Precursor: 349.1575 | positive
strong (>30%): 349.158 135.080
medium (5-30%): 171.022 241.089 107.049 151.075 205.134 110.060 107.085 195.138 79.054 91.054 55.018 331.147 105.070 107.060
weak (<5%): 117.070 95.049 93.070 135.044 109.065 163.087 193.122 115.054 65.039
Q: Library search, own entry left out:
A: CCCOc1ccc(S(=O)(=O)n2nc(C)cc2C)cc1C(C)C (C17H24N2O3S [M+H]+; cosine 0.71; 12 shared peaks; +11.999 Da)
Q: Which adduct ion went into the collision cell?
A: [M+H]+
Q: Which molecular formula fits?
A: C18H24N2O3S
Q: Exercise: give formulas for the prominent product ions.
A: 241.089 C12H17O3S+; 171.022 C6H7N2O2S+; 135.080 C9H11O+
Q: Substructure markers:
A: 91.054 = benzyl/tropylium
Q: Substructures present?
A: sulfonamide; benzene ring; pyridine
Q: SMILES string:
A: CCCOc1ccc(S(=O)(=O)NCc2ccccn2)cc1C(C)C
Q: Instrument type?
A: Orbitrap ID-X
Q: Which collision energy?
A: merged NCE 20/30/45/60
